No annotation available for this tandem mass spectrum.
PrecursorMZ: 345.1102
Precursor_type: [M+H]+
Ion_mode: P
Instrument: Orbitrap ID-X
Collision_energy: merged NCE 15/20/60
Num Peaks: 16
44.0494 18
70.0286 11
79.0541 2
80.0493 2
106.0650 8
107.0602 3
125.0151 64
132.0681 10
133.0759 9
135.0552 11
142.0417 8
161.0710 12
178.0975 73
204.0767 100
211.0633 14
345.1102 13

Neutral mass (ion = [M+H]+): 345.1102 - 1.0073 = 344.1029 Da.
Mass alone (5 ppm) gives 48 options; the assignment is C17H17ClN4O2, error -3.1 ppm, RDBE 11.
My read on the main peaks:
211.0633 C10H12ClN2O+, loss of C7H6N2O
204.0767 C10H10N3O2+, loss of C7H8ClN
178.0975 C9H12N3O+, loss of C8H6ClNO
161.0710 C9H9N2O+, loss of C8H9ClN2O
135.0552 C7H7N2O+, loss of C10H11ClN2O
132.0681 C8H8N2+, loss of C9H10ClN2O2
125.0151 C7H6Cl+, loss of C10H12N4O2; chlorobenzyl
70.0286 C3H4NO+, loss of C14H14ClN3O
44.0494 C2H6N+, loss of C15H12ClN3O2
Q: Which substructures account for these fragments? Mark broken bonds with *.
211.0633 *CCNC(=O)NCc1ccc(Cl)cc1
204.0767 *C(=O)NCCn1cc(-c2ccoc2)cn1
178.0975 *NCCn1cc(-c2ccoc2)cn1
161.0710 *CCn1cc(-c2ccoc2)cn1
Our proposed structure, O=C(NCCn1cc(-c2ccoc2)cn1)NCc1ccc(Cl)cc1, matches the formula C17H17ClN4O2.
